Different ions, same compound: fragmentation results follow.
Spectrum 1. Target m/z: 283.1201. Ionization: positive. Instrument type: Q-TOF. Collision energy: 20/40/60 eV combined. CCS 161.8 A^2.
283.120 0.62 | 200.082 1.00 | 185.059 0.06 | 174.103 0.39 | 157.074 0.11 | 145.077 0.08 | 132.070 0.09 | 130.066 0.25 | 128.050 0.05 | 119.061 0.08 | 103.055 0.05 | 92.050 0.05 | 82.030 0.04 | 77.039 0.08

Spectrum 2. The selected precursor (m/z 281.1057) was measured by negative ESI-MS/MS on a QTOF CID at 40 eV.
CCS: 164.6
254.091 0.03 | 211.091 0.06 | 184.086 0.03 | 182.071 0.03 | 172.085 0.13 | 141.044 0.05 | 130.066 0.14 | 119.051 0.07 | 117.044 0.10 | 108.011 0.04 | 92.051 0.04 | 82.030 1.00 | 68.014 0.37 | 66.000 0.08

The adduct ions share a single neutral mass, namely 282.1128 from 283.1201 as [M+H]+; 282.1130 from 281.1057 as [M-H]-.
1. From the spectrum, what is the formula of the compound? C15H14N4O2
2. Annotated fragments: from the [M+H]+ precursor, 200.082 C11H10N3O+, 174.103 C10H12N3+, 145.077 C9H9N2+, 128.050 C9H6N+, 77.039 C6H5+
3. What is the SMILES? Cc1cnn(-c2ccccc2)c1NC(=O)Cc1ccon1
4. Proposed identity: N-(4-methyl-1-phenyl-1H-pyrazol-5-yl)-2-(1,2-oxazol-3-yl)acetamide
